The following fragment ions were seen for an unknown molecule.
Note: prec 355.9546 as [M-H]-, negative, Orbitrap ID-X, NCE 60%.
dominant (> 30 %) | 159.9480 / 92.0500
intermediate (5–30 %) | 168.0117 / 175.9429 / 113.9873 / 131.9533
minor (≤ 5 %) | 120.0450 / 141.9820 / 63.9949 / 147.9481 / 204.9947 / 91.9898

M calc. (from [M-H]-): 355.9546 + 1.0073 = 356.9619 Da
46 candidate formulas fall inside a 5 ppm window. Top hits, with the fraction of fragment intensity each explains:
C8H10Cl2N5O3PS -0.1 ppm, 100%
C9H9Cl2F4NO3S +0.7 ppm, 100%
C13H9ClNO5PS -2.5 ppm, 100%
C14H9Cl2NO4S -3.0 ppm, 100%
Parsimony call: C14H9Cl2NO4S (-3.0 ppm, RDBE 10) beats C8H10Cl2N5O3PS, which covers the fragments equally but needs more heteroatom kinds.
Taking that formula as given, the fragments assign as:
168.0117 C7H6NO2S-, loss of C7H2Cl2O2
120.0450 C7H6NO-, loss of C7H2Cl2O3S
92.0500 C6H6N-, loss of C8H2Cl2O4S
Substructure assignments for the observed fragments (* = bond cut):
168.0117 *N1CS(=O)(=O)c2ccccc21
Pretty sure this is Dotinurad, C14H9Cl2NO4S, SMILES O=C(c1cc(Cl)c(O)c(Cl)c1)N1CS(=O)(=O)c2ccccc21.
Exact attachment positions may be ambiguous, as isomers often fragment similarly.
